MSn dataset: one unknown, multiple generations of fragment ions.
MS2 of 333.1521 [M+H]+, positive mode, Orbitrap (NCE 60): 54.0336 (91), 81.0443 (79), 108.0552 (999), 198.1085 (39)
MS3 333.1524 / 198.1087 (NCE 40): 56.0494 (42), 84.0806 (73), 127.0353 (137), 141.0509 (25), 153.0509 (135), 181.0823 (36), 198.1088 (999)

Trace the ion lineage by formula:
C17H19F2N4O+, minus C6H5N3O gives C11H14F2N+
- Empirical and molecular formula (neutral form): C17H18F2N4O
- SMILES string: O=C(C1NCc2[nH]ncc21)N1CCC(c2cccc(F)c2F)CC1
